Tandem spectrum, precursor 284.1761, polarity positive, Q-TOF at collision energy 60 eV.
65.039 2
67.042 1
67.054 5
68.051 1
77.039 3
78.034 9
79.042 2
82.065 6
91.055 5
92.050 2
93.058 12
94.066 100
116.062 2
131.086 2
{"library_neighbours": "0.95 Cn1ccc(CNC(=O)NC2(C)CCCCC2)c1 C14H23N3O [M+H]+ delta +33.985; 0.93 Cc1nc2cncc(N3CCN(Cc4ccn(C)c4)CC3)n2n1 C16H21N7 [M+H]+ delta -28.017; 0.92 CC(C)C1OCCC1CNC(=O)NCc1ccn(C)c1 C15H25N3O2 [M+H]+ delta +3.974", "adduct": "[M+H]+", "formula": "C17H21N3O", "precursor_ion": "C17H22N3O+", "fragments": "94.066 C6H8N+, 93.058 C6H7N+, 78.034 C5H4N+", "name": "3-[(1-methyl-1H-pyrrol-3-yl)methyl]-1-(2-methyl-2,3-dihydro-1H-inden-2-yl)urea", "smiles": "Cn1ccc(CNC(=O)NC2(C)Cc3ccccc3C2)c1"}
